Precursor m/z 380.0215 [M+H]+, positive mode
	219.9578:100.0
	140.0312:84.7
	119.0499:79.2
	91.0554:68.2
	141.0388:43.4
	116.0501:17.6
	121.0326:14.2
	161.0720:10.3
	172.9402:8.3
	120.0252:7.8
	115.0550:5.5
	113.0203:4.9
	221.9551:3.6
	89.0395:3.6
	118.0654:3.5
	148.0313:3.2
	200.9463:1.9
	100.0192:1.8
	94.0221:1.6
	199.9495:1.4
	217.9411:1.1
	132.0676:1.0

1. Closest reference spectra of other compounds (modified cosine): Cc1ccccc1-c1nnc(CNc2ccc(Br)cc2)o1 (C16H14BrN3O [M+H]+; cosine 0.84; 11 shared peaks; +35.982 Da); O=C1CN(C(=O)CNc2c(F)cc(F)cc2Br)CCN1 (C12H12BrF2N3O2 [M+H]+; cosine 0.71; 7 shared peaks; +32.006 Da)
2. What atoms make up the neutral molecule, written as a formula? C16H12BrF2N3O
3. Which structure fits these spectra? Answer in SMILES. Cc1ccccc1-c1nnc(CNc2c(F)cc(F)cc2Br)o1
4. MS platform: Bruker timsTOF Pro 2
5. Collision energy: 60 eV
6. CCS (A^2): 176.8
